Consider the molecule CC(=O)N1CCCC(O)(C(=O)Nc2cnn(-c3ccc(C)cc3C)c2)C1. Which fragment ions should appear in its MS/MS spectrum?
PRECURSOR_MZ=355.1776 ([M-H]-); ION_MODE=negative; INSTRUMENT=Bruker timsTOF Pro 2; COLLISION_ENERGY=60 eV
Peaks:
peak_mz;RelativeIntensity
98.0610;1.00
130.0656;0.95
159.0924;0.78
140.0699;0.76
96.0457;0.47
126.0561;0.32
157.0772;0.23
155.0614;0.23
169.0795;0.14
133.0394;0.13
144.0691;0.13
81.0347;0.11
185.0732;0.09
84.0459;0.09
268.1447;0.08
214.0997;0.07
108.0461;0.07
122.0241;0.06
97.0173;0.06
CCS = 197.6
